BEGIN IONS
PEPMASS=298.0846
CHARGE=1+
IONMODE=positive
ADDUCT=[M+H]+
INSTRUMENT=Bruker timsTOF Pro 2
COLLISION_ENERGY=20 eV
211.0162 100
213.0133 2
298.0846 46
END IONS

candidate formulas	C14H16ClNO4 (+1.8 ppm), C15H17ClFNS (+6.4 ppm), C10H20NO5PS (-8.9 ppm); 46 CHNOPSFCl formulas within 10 ppm
formula	C14H16ClNO4
fragments	211.0162 C10H8ClO3+
smiles	O=C(c1cc(Cl)c2c(c1)OCCCO2)N1CCC1CO
name	[1-(9-chloro-3,4-dihydro-2H-1,5-benzodioxepine-7-carbonyl)azetidin-2-yl]methanol
